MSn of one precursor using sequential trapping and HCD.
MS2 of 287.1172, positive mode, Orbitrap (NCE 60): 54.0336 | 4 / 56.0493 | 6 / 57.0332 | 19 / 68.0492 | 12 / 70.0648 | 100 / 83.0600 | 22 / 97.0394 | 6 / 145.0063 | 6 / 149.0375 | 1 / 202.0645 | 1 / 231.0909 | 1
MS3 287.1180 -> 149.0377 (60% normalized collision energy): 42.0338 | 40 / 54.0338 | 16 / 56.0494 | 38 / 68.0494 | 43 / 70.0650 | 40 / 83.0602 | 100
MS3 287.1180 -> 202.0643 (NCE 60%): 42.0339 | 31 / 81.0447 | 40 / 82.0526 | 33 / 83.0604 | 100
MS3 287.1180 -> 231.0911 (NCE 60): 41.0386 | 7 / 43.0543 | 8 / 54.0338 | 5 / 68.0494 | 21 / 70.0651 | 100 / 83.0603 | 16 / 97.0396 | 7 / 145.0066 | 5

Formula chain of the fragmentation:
C11H19N4O3S+ -(C7H10N2O)-> C4H9N2O2S+
C11H19N4O3S+ -(C4H7NO)-> C7H12N3O2S+
C11H19N4O3S+ -(C3H4O)-> C8H15N4O2S+
- Ionization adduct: [M+H]+
- Top-ranked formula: C11H18N4O3S
- Structure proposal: CCC(=O)N1CCC(NS(=O)(=O)c2ccnn2C)C1
